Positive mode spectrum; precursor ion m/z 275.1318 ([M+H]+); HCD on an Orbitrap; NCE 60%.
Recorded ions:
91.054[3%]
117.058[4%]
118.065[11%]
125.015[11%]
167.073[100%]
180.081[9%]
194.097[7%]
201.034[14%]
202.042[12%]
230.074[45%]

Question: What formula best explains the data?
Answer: C16H19ClN2
Question: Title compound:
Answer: Dexchlorpheniramine
Question: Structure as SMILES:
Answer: CN(C)CCC(c1ccc(Cl)cc1)c1ccccn1
